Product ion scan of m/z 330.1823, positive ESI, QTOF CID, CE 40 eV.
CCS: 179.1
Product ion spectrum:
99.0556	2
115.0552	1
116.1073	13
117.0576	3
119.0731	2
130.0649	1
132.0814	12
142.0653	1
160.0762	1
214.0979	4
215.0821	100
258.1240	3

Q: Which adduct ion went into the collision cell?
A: [M+H]+
Q: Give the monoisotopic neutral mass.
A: 329.1739
Q: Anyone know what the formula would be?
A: C18H23N3O3
Q: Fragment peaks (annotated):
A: 258.1240 C14H16N3O2+; 215.0821 C12H11N2O2+; 214.0979 C12H12N3O+; 116.1073 C6H14NO+
Q: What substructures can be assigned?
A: amide, benzene ring, pyrazole
Q: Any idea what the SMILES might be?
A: CCc1ccccc1-n1cc(O)c(C(=O)N2CCOCCC2C)n1
